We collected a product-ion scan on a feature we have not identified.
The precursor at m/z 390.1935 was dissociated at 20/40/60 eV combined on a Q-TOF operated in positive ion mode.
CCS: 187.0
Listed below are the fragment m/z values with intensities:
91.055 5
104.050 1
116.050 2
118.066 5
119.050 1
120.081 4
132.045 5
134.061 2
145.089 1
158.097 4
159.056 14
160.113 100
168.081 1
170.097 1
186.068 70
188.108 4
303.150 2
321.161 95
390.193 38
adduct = [M+H]+
formula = C22H23N5O2
smiles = Cc1ccc(N2CCCC(NC(=O)c3ccccc3Cn3cncn3)C2=O)cc1
